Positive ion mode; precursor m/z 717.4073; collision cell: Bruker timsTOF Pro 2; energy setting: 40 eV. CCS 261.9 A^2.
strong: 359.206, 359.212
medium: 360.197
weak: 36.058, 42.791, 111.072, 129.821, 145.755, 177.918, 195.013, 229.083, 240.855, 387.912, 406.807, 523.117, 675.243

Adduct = [2M+H]+
Formula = C19H26N4O3
Precursor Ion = C38H53N8O6+
